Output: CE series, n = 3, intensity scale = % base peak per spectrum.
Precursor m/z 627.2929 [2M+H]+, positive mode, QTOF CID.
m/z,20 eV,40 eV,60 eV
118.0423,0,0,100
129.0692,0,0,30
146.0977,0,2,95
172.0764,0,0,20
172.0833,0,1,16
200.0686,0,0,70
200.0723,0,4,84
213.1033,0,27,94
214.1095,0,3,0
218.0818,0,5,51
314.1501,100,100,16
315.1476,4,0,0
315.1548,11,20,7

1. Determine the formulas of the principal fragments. 314.1501 C17H20N3O3+, 200.0723 C12H10NO2+, 146.0977 C10H12N+
2. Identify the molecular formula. C17H19N3O3
3. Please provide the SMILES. Cc1cc(C)n(Cc2ccc(C(=O)NC3(C(=O)O)CC3)cc2)n1
